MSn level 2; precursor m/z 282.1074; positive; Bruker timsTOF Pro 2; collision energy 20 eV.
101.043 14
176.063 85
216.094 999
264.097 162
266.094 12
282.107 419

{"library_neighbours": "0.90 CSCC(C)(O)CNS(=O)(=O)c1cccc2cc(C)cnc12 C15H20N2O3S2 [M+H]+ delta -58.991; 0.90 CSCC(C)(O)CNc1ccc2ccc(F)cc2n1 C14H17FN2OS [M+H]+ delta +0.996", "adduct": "[M+H]+", "formula": "C13H16FN3OS", "precursor_ion": "C13H17FN3OS+", "neutral_losses": "H2O (water) to 264.097", "smiles": "CSCC(C)(O)CNc1ncnc2ccc(F)cc12"}
